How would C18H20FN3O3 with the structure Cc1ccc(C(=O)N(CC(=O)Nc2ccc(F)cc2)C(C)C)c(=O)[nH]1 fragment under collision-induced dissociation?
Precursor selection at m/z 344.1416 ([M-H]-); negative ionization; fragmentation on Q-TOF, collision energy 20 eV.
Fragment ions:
mz,intensity
116.072,3
189.103,4
207.114,53
209.110,39
245.073,100
344.142,80
Ion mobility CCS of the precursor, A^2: 182.2
